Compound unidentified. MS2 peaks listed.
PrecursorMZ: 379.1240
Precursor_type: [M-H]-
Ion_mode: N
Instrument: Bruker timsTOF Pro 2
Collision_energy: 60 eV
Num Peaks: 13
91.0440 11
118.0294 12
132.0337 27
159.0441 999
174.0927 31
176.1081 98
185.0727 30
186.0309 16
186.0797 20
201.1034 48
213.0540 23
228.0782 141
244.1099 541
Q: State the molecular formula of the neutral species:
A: C20H20N4O2S
Q: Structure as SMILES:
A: CC(C)(C)C(=O)Nc1cccc(C(=O)Nc2nc(-c3ccccc3)ns2)c1
